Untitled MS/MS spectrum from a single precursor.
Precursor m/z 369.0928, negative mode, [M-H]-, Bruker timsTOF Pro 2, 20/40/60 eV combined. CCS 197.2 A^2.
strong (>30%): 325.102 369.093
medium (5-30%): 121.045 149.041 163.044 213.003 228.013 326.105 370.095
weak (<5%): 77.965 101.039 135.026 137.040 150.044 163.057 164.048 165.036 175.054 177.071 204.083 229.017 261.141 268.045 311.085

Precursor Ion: C16H18FN2O5S-
Fragments: 325.102 C15H18FN2O3S-, 228.013 C9H7FNO3S-, 213.003 C9H6FO3S-, 149.041 C9H6FO-, 121.045 C8H6F-
Formula: C16H19FN2O5S
Groups: carboxylic acid; tertiary amine; sulfonamide; benzene ring; piperidine; furan; aryl fluoride
Smiles: Cc1c(S(=O)(=O)NC2CCN(CC(=O)O)CC2)oc2ccc(F)cc12
Name: 2-[4-(5-fluoro-3-methyl-1-benzofuran-2-sulfonamido)piperidin-1-yl]acetic acid
